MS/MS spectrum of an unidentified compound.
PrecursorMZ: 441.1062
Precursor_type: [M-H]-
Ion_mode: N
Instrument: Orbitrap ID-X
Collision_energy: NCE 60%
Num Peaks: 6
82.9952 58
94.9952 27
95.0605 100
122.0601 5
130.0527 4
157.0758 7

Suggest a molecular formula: C21H22N4O3S2
Suggested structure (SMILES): Cc1cc(C)n(C(CNS(=O)(=O)c2ccc(-c3coc(C)n3)cc2)c2cccs2)n1
